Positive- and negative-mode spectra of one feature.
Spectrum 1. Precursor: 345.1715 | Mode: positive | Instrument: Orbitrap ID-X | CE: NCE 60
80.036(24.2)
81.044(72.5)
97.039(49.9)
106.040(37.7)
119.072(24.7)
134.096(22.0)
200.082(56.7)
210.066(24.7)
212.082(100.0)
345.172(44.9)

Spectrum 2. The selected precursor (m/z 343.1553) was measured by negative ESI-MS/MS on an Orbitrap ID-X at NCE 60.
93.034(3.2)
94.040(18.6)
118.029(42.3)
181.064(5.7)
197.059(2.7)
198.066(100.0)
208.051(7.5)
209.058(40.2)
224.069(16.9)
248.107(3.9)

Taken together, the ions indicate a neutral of 344.1642 from 345.1715 as [M+H]+, 344.1626 from 343.1553 as [M-H]-.
formula	C21H20N4O
fragments	from the [M-H]- precursor, 224.069 C12H8N4O-; 209.058 C12H7N3O-; 208.051 C12H6N3O-; 181.064 C11H7N3-; 93.034 C6H5O-
smiles	CCc1cccc(C)c1Nc1c(-c2ccccc2O)nc2cnccn12
